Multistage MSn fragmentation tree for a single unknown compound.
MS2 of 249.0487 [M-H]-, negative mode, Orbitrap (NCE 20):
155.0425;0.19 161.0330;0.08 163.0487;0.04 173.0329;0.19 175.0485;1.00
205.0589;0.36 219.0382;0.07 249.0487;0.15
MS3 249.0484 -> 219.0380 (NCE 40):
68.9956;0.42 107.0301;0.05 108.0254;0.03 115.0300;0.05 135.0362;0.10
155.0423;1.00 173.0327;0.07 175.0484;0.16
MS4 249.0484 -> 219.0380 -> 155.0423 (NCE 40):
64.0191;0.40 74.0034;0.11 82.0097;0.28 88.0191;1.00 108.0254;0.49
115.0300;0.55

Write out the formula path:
C9H8F3N2O3- -(CH2O)-> C8H6F3N2O2- -(CHFO2)-> C7H5F2N2-
Formula	C9H9F3N2O3
Smiles	O=C(O)Cn1nc(C(F)(F)F)c2c1CCOC2
